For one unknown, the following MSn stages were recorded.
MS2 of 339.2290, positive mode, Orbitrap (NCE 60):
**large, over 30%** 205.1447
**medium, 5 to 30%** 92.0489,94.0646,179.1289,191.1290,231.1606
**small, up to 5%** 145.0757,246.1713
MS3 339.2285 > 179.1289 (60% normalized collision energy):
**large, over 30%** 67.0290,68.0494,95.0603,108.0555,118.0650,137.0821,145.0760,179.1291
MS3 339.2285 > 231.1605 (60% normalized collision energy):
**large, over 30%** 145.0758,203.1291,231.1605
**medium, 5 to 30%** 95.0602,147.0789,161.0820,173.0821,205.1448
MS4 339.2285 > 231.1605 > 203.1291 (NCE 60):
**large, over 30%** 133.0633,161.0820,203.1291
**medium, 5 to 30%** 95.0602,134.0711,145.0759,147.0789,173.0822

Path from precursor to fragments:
C19H27N6+ -(C10H12N2)-> C9H15N4+
C19H27N6+ -(C6H8N2)-> C13H19N4+ -(C2H4)-> C11H15N4+
- Adduct: [M+H]+
- Proposed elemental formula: C19H26N6
- Predicted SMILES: Cc1cc(N2CCCC2)nc(N2CCN(Cc3cccnc3)CC2)n1
- What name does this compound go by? 4-methyl-2-{4-[(pyridin-3-yl)methyl]piperazin-1-yl}-6-(pyrrolidin-1-yl)pyrimidine
